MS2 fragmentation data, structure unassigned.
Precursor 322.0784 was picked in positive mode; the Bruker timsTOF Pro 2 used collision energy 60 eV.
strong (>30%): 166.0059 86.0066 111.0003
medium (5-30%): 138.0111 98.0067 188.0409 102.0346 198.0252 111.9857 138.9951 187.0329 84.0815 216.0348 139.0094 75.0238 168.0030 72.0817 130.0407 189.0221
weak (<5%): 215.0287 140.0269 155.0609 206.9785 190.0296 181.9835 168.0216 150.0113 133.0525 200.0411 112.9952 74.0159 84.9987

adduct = [M+H]+
neutral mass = 321.0703
precursor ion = C15H17ClN3OS+
fragments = 166.0059 C8H5ClNO+; 111.0003 C6H4Cl+; 86.0066 C3H4NS+
formula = C15H16ClN3OS
rdbe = 9
groups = amide, aniline nitrogen, benzene ring, pyrrolidine, thiazole, aryl chloride
smiles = O=C(c1cc(Cl)ccc1NCc1nccs1)N1CCCC1
